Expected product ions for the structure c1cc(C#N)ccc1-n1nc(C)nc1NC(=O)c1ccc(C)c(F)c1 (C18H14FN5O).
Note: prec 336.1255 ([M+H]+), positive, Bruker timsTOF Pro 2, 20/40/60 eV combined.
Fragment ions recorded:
(83.0289,115); (109.0449,642) [C7H6F+]; (137.0400,1000) [C8H6FO+]; (336.1258,354) [C18H15FN5O+]
